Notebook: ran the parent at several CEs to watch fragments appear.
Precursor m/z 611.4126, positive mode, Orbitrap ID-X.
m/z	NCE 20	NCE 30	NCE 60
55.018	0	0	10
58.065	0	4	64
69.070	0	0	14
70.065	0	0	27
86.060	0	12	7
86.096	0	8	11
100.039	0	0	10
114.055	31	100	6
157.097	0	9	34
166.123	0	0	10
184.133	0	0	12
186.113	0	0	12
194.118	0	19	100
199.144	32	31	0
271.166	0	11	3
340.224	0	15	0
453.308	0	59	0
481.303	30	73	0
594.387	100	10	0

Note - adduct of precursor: [M+NH4]+. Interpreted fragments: 594.387 C30H52N5O7+, 86.096 C5H12N+, 70.065 C4H8N+. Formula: C30H51N5O7. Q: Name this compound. Destruxin B. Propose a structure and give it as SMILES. CCC(C)C1NC(=O)C2CCCN2C(=O)C(CC(C)C)OC(=O)CCNC(=O)C(C)N(C)C(=O)C(C(C)C)N(C)C1=O.
